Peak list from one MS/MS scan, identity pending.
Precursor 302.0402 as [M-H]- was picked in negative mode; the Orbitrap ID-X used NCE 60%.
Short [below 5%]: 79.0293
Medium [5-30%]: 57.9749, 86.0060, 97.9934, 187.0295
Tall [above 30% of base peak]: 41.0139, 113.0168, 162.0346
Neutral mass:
303.0478
Identify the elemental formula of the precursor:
C14H9FN3O2S-
What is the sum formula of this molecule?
C14H10FN3O2S
Hydrogen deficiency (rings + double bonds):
11
What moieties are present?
amide; benzene ring; pyridine; thiazole; aryl fluoride
Which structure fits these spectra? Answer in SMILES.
Cc1cnc(NC(=O)c2c[nH]c3c(F)cccc3c2=O)s1
